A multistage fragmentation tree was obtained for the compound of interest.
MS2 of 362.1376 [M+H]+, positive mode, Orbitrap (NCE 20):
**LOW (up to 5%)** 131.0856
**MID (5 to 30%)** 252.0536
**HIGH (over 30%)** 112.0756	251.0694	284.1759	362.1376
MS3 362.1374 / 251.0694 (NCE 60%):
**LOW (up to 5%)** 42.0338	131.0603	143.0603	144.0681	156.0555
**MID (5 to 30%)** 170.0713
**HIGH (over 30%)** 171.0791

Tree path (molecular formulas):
C17H21ClN5O2+, minus C6H9NO gives C11H12ClN4O+
1. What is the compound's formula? C17H20ClN5O2
2. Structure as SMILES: Cc1cc(C)n(-c2ccc(Cl)c(C(=O)NC3CCN(C)C(=O)C3)n2)n1
